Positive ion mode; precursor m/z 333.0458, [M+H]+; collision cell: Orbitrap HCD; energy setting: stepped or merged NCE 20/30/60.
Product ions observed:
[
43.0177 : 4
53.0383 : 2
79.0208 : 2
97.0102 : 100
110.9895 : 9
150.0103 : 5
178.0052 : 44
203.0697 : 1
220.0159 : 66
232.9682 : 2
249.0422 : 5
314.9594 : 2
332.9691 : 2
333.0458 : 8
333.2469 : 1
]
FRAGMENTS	249.0422 C12H10ClN2O2+, 220.0159 C11H7ClNO2+, 178.0052 C9H5ClNO+, 150.0103 C8H5ClN+, 97.0102 C5H5S+
FORMULA	C16H13ClN2O2S
GROUPS	amide, benzene ring, thiophene, aryl chloride
SMILES	Cc1onc(-c2ccccc2Cl)c1C(=O)NCc1ccsc1
